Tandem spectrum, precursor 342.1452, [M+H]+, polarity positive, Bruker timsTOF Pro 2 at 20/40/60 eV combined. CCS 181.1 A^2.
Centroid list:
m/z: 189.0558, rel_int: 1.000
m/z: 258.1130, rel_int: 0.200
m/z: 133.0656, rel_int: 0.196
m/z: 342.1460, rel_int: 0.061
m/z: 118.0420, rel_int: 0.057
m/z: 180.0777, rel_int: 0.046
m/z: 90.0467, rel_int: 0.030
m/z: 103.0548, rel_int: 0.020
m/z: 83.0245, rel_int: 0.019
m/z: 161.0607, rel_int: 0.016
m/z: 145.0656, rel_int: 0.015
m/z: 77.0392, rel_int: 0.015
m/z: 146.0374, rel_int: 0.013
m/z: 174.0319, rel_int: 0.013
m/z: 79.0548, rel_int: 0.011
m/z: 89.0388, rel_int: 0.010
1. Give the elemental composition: C18H19N3O4
2. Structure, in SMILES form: COc1ccc2oc(C(=O)N3CCCC3c3nc(C)no3)c(C)c2c1
